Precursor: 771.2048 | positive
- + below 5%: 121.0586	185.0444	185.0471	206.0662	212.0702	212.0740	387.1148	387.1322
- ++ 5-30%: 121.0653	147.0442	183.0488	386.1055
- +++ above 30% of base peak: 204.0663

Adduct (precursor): [2M+H]+. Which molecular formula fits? C20H19NO5S. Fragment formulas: 386.1055 C20H20NO5S+; 204.0663 C11H10NO3+; 147.0442 C9H7O2+. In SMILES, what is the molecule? CC(c1ccc(S(C)(=O)=O)cc1)N(C)C(=O)c1cc(=O)c2ccccc2o1. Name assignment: N-[1-(4-methanesulfonylphenyl)ethyl]-N-methyl-4-oxo-4H-chromene-2-carboxamide. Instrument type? Bruker timsTOF Pro 2. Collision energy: 60 eV. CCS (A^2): 257.8.
